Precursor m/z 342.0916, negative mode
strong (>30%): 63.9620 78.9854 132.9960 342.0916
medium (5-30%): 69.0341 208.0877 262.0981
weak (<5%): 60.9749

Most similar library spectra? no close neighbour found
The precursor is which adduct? [M-H]-
What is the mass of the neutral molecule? 343.0991
Formula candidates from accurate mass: C17H17N3O3S (-0.5 ppm), C12H24Cl2N3O2P (+1.6 ppm), C13H20ClF2NO5 (-2.7 ppm), C17H15ClFN5 (-3.3 ppm), C12H12F3N7O2 (-4.6 ppm); 39 CHNOPSFCl formulas within 5 ppm
Give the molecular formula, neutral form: C17H17N3O3S
Major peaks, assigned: 262.0981 C16H12N3O-; 208.0877 C13H10N3-; 132.9960 C4H5O3S-; 78.9854 CH3O2S-; 63.9620 O2S-; 60.9749 CHOS-
Proposed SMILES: CS(=O)(=O)CCC(=O)Nc1ccc(-n2cnc3ccccc32)cc1
MS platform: Orbitrap ID-X
Collision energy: NCE 20/30/60 merged
